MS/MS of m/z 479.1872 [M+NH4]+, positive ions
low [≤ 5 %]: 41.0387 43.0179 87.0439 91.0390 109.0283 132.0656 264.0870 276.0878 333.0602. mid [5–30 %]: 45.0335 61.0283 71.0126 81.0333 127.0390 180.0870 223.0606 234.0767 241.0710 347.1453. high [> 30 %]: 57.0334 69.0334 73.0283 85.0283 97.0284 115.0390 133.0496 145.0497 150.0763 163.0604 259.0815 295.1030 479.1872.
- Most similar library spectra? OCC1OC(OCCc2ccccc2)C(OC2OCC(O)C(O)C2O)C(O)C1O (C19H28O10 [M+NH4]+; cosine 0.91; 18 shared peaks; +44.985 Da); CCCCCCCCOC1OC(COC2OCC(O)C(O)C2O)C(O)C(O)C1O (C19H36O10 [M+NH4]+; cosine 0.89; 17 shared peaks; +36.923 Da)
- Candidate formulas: C15H23F4N5O7 (0.0 ppm), C19H27NO12 (+0.1 ppm), C14H27ClF2N7O4P (+3.3 ppm), C21H21F2N5O5 (+5.0 ppm); 132 CHNOPSFCl formulas within 5 ppm
- What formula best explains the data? C19H27NO12
- Fragmentation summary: 295.1030 C11H19O9+, 145.0497 C6H9O4+, 115.0390 C5H7O3+, 97.0284 C5H5O2+, 85.0283 C4H5O2+, 73.0283 C3H5O2+, 69.0334 C4H5O+, 57.0334 C3H5O+
- Structure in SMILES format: O=[N+]([O-])CCc1ccc(OC2OC(COC3OCC(O)C(O)C3O)C(O)C(O)C2O)cc1
- Which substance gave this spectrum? Thalictricoside
- Detected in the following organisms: Sagittaria trifolia
- Which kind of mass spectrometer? Orbitrap ID-X, MSn scans merged into one pseudo-MS2
- Collision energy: merged NCE 15/20/40/60
